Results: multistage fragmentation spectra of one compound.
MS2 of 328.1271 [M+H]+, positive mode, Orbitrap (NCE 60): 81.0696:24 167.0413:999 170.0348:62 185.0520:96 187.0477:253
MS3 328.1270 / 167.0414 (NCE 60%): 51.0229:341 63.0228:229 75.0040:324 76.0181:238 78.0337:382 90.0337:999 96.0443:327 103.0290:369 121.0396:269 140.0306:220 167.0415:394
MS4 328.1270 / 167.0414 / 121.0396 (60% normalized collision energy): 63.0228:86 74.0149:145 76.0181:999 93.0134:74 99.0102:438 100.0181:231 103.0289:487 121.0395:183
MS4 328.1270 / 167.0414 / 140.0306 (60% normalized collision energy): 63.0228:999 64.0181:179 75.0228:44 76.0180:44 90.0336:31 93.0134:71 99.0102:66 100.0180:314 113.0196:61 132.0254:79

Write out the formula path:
C15H17F3N3O2+, minus C7H12FNO2 gives C8H5F2N2+, minus CHN gives C7H4F2N+
Write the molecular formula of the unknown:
C15H16F3N3O2
Propose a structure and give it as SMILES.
O=C(NC1CCC(O)CC1)c1c(C(F)(F)F)nc2ccccn12
